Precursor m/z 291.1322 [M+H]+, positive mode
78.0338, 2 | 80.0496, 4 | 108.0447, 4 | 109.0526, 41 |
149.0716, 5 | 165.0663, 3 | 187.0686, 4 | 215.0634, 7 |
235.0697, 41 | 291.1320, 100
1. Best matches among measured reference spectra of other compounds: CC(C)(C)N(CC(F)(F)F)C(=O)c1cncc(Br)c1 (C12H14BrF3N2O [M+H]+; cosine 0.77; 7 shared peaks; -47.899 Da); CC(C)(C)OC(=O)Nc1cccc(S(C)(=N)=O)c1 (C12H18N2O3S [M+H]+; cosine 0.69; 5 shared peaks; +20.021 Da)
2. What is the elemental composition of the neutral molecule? C13H17F3N2O2
3. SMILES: CC(C)CN(CC(F)(F)F)C(=O)c1ccn(C)c(=O)c1
4. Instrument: Bruker timsTOF Pro 2
5. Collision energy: 20/40/60 eV combined
6. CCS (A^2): 164.3
